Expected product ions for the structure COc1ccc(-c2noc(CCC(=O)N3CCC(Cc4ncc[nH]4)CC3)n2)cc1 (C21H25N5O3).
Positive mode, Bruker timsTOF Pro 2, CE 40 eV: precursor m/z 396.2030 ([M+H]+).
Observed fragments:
81.045 6
82.053 3
121.076 4
149.108 100
166.087 4
166.135 6
203.083 5
220.145 30
248.140 82
Collision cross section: 191.1
